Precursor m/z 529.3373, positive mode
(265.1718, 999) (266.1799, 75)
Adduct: [2M+H]+. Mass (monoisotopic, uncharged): 264.1638. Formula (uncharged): C15H21FN2O. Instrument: Bruker timsTOF Pro 2. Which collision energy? 40 eV. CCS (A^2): 221.8.
